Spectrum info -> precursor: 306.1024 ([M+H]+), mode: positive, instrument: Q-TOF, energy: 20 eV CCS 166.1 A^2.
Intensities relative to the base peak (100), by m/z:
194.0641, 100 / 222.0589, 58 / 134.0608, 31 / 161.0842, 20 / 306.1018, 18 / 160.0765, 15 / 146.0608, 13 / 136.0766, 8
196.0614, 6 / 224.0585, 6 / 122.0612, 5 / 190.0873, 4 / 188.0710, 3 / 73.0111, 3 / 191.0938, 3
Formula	C13H15N5O2S
Smiles	COc1ccccc1N1CCC(Sc2nnnn2C)C1=O
